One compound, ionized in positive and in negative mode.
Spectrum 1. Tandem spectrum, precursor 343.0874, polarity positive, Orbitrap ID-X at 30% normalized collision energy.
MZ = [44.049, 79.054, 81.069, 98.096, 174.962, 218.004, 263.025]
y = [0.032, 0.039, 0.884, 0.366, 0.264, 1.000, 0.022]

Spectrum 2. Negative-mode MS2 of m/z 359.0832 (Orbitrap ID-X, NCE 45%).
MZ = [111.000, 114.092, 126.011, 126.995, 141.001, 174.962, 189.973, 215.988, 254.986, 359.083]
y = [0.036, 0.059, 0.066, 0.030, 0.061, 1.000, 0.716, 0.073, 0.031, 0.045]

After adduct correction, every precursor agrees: 360.0907 from 343.0874 as [M+H-H2O]+; 360.0905 from 359.0832 as [M-H]-.
formula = C15H21ClN2O4S
fragments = from the [M-H]- precursor, 215.988 C8H7ClNO2S-; 189.973 C6H5ClNO2S-; 174.962 C6H4ClO2S-; 141.001 C6H5O2S-; 114.092 C6H12NO-
smiles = c1(S(=O)(=O)NC(C)C(=O)NCC2(O)CCCC2)ccc(Cl)cc1
